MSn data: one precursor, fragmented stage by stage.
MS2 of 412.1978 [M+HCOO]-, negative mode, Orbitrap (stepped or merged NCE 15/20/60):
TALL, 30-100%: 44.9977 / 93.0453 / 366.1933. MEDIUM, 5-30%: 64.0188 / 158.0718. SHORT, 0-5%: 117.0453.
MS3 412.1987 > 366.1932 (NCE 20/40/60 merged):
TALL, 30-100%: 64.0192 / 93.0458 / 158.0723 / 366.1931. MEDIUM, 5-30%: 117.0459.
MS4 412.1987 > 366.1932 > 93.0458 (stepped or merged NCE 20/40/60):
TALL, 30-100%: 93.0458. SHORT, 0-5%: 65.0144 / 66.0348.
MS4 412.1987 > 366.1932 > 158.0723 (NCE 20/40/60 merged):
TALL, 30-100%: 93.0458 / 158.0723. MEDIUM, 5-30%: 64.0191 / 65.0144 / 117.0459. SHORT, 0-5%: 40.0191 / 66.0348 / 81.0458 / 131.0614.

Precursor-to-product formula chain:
C21H26N5O4- -(CH2O2)-> C20H24N5O2- -(C15H19N3O2)-> C5H5N2-
C21H26N5O4- -(CH2O2)-> C20H24N5O2- -(C11H16N2O2)-> C9H8N3-
1. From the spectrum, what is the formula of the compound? C20H25N5O2
2. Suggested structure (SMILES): c1cc(-n2ncc(C(=O)NC3CCN(C(=O)C4CC4)CC3C)c2C)ccn1
